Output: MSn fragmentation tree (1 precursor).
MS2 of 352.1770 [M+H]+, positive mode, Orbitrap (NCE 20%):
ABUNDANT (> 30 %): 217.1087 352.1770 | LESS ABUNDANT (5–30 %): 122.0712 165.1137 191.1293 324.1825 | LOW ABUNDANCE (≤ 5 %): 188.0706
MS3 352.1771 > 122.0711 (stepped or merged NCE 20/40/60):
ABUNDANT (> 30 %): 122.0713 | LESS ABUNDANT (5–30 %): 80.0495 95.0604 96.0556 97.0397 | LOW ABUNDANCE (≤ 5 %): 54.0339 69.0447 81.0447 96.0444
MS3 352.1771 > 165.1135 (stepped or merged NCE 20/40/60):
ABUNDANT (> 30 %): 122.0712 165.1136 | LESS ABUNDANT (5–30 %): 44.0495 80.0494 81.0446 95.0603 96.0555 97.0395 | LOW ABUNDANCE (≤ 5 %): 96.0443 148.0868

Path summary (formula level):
C19H22N5O2+ -(C13H14N2O2)-> C6H8N3+
C19H22N5O2+ -(C11H9NO2)-> C8H13N4+
{"formula": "C19H21N5O2", "smiles": "c1(C)cccc(N2C(=O)CC(N3CCN(c4ncccn4)CC3)C2=O)c1"}
